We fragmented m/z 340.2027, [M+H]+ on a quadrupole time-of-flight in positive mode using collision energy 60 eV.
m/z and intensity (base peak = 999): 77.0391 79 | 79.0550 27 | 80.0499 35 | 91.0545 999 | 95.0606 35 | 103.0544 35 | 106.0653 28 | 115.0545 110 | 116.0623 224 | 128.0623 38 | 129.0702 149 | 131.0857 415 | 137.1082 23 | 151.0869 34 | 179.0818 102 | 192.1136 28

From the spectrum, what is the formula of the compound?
C20H25N3O2
Enter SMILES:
CCc1n[nH]c(=O)c(C(=O)N(C)C2CCc3ccccc3C2)c1CC
